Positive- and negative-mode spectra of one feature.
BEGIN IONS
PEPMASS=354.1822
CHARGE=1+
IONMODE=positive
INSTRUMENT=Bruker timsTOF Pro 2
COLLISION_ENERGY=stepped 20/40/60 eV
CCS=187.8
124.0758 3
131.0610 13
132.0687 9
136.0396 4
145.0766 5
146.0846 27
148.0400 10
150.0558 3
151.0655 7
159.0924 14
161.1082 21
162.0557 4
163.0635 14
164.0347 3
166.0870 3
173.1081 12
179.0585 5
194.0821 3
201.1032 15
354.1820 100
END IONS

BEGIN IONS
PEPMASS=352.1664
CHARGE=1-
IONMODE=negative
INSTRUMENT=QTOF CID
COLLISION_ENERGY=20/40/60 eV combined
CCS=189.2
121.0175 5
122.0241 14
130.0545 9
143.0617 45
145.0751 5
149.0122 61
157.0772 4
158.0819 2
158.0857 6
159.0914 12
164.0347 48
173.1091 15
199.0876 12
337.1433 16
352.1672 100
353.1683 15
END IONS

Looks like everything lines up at 353.1749 from 354.1822 as [M+H]+, 353.1737 from 352.1664 as [M-H]- neutral.
- Anyone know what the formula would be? C20H23N3O3
- Assigned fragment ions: from the [M-H]- precursor, 337.1433 C19H19N3O3-; 199.0876 C12H11N2O-; 173.1091 C11H13N2-; 164.0347 C8H6NO3-; 143.0617 C9H7N2-
- SMILES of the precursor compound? CCCc1nc2ccccc2n1CC(=O)Nc1ccc(OC)cc1OC
- Which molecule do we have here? N-(2,4-dimethoxyphenyl)-2-(2-propyl-1H-1,3-benzodiazol-1-yl)acetamide
